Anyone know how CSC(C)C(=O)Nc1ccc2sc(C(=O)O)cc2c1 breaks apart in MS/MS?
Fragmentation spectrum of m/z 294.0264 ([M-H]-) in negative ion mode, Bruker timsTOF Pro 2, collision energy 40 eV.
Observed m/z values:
(147.0141 94%) | (148.0255 13%) | (159.0273 25%) | (187.0091 100%) "C10H5NOS-" | (202.0324 26%) "C11H8NOS-" | (250.0349 82%) "C12H12NOS2-"
